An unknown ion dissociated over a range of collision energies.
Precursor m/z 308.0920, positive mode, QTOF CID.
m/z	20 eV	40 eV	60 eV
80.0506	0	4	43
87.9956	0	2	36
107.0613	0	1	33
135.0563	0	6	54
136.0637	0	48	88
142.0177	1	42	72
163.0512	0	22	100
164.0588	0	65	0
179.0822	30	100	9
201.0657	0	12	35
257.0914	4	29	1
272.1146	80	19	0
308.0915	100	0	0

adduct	[M+H]+
fragments	272.1146 C13H14N5O2+, 257.0914 C12H11N5O2+, 179.0822 C9H11N2O2+, 142.0177 C5H5ClN3+, 107.0613 C6H7N2+
formula	C13H14ClN5O2
smiles	COc1cnc(C2CCCN2c2ncncc2Cl)[nH]c1=O
